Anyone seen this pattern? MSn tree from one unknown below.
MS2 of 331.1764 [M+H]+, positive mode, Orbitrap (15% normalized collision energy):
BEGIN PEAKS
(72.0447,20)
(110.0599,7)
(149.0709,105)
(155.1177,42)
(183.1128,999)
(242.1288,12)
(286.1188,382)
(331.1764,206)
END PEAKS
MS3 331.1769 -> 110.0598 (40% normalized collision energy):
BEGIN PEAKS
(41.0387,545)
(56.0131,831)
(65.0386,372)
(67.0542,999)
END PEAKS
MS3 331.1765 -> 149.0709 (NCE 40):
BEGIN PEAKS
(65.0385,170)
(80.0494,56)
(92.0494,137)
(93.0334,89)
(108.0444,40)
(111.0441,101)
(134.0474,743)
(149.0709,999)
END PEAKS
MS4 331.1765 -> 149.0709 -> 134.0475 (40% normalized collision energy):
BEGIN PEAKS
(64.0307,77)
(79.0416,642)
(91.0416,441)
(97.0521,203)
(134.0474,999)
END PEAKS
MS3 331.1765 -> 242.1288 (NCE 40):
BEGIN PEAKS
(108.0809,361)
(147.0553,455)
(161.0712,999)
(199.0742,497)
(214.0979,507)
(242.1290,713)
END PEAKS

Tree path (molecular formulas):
C17H23N4O3+ -(C11H15N3O2)-> C6H8NO+
C17H23N4O3+ -(C9H14N2O2)-> C8H9N2O+ -(CH3)-> C7H6N2O+
C17H23N4O3+ -(C3H7NO2)-> C14H16N3O+
Q: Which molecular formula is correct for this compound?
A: C17H22N4O3
Q: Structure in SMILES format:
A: CN(C)C(=O)N1CCC(C(=O)N(C)c2nc3ccccc3o2)CC1
